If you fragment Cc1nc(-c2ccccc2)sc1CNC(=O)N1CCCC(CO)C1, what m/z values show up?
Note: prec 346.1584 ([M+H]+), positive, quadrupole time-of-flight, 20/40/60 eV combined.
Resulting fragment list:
104.050 21
116.107 21
142.087 42
176.054 403
188.054 205
189.061 266
231.060 999
346.159 330
